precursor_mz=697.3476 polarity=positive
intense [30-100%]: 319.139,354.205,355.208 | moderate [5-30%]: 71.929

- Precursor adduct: [2M+Na]+
- Predicted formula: C20H23N3O2
- Which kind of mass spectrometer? Bruker timsTOF Pro 2
- CE: 60 eV
- Collision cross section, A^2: 266.1
